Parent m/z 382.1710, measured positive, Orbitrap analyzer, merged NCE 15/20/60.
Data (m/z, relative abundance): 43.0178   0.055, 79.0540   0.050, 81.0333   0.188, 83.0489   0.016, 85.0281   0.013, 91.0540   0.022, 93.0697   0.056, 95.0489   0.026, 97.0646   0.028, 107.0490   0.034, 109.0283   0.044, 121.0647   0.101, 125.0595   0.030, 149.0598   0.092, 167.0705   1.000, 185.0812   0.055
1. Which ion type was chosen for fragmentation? [M+NH4]+
2. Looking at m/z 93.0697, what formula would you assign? C7H9+
3. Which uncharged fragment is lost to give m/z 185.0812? C6H15NO6
4. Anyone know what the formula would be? C15H24O10
5. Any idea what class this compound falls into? Lipids and lipid-like molecules > Prenol lipids > Terpene glycosides
6. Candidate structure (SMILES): CC1(O)CC(O)C2(O)C=COC(OC3OC(CO)C(O)C(O)C3O)C12
7. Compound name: Harpagide
